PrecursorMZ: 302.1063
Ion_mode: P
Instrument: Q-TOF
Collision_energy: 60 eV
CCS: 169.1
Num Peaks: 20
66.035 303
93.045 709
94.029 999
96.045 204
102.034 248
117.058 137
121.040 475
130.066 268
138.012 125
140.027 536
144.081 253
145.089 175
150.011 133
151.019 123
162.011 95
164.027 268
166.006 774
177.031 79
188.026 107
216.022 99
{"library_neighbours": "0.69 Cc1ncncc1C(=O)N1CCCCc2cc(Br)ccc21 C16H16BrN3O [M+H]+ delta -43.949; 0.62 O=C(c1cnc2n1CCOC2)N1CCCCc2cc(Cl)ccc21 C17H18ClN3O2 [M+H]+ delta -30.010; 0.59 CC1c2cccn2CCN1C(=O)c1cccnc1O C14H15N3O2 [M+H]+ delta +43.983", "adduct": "[M+H]+", "candidate_formulas": "C16H16ClN3O (+2.8 ppm), C11H16FN5O2S (-6.1 ppm), C11H22ClFNO3P (-6.5 ppm), C11H13F6N3 (-7.8 ppm), C13H20ClN3OS (-8.4 ppm); 36 CHNOPSFCl formulas within 10 ppm", "formula": "C16H16ClN3O", "precursor_ion": "C16H17ClN3O+", "fragments": "166.006 C8H5ClNO+, 140.027 C7H7ClN+, 93.045 C5H5N2+", "smiles": "Cc1ncncc1C(=O)N1CCCCc2ccc(Cl)cc21"}
